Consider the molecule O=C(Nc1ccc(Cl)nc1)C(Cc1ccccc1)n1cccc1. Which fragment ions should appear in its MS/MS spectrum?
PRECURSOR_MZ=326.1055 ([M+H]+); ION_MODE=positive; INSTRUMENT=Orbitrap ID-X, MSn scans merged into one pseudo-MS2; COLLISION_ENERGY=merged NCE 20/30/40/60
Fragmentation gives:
large (> 30 %): [91.0541	167.0729	168.0807	170.0963	326.1053]
medium (5–30 %): [65.0385	128.0619	129.0211	139.0541	143.0853	152.0620	153.0697	154.0650	155.0004	155.0728	166.0651]
